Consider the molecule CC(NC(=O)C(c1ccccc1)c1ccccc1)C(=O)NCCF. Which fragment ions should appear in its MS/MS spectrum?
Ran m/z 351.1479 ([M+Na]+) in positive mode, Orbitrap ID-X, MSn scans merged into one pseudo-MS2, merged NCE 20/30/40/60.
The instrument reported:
mass/charge|height
167.0856|1000
351.1495|913
99.0553|737
165.0699|361
152.0620|348
88.0753|197
225.1614|177
151.0867|175
331.1448|165
265.1675|142
57.0447|116
